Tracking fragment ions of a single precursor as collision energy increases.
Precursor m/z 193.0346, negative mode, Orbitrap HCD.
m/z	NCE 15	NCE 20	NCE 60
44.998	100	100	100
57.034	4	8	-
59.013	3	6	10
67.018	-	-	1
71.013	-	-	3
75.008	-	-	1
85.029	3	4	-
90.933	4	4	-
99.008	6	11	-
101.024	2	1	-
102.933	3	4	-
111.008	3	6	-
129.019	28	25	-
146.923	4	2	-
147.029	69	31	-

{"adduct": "[M+HCOO]-", "fragments": "147.029 C5H7O5-; 129.019 C5H5O4-; 99.008 C4H3O3-; 59.013 C2H3O2-; 44.998 CHO2-", "formula": "C5H8O5", "class": "Organic oxygen compounds > Organooxygen compounds > Carbohydrates and carbohydrate conjugates", "smiles": "O=C1OC(CO)C(O)C1O", "name": "D-Ribono-1,4-lactone", "reported_from": "Austrocedrus chilensis"}
